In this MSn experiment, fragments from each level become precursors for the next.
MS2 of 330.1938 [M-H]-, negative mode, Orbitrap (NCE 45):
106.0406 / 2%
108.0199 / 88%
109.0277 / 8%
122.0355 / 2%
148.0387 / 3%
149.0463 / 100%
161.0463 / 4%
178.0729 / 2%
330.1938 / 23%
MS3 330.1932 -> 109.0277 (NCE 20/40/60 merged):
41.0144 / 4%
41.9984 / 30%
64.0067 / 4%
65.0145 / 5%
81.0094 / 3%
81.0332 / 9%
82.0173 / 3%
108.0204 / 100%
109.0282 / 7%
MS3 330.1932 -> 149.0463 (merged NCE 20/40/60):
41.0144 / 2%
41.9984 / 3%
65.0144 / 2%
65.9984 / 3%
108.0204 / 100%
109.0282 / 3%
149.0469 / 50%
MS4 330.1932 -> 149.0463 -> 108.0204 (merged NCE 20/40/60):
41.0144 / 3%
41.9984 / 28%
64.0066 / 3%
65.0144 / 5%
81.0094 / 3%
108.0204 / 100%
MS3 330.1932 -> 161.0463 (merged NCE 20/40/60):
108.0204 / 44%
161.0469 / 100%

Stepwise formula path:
C17H24N5O2- -(C11H19NO)-> C6H5N4O- -(C2H3N)-> C4H2N3O-
C17H24N5O2- -(C10H19NO)-> C7H5N4O-
Identify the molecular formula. C17H25N5O2
Give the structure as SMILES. CC(C)C1CCC(C(=O)NCCc2nnc3c(=O)[nH]ccn23)CC1
